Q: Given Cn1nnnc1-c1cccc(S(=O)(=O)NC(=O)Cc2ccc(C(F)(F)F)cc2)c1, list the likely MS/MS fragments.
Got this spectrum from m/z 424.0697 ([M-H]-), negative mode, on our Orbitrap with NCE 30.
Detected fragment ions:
159.042 1.00 C8H6F3-
424.070 0.29 C17H13F3N5O3S-
367.036 0.21
210.034 0.20
396.063 0.12
238.040 0.05 C8H8N5O2S-
221.998 0.03
